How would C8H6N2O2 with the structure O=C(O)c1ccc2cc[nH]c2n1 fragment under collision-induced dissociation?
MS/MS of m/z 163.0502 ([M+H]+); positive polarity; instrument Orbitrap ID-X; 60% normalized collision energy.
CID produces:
'63.023': 16; '65.038': 3;
'80.049': 2; '81.033': 3;
'90.033': 31; '108.044': 5;
'117.044': 100; '135.055': 70
